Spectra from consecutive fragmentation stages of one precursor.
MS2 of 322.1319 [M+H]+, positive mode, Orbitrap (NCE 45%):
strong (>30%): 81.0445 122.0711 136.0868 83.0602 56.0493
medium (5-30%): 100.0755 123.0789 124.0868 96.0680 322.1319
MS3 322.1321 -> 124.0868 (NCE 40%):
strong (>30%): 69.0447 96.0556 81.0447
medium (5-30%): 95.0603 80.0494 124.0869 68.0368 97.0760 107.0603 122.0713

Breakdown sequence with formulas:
C16H21ClN3O2+ -(C10H11ClO2)-> C6H10N3+
Formula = C16H20ClN3O2
Smiles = c1(C)ccc(Cl)c(OCC(O)CN2CCn3cncc3C2)c1
